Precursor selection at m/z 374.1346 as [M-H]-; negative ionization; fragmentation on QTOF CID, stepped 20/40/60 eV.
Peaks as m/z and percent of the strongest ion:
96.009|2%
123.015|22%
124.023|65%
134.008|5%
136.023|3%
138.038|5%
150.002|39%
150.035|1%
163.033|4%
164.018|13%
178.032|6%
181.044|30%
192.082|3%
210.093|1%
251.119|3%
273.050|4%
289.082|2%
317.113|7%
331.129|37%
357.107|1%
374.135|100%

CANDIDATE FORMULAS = C19H22FN3O2S (+0.5 ppm), C20H26NO2PS (-0.8 ppm), C12H22FN9S2 (-1.3 ppm), C12H19F2N9OS (+4.6 ppm); 98 CHNOPSFCl formulas within 10 ppm
FORMULA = C19H22FN3O2S
FRAGMENTS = 331.129 C18H20FN2OS-, 150.002 C7H4NOS-, 124.023 C6H6NS-
NEUTRAL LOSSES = CHNO (isocyanic acid) to 331.129
SMILES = CC(C)N(CC(=O)Nc1ccccc1SCC(N)=O)c1ccc(F)cc1
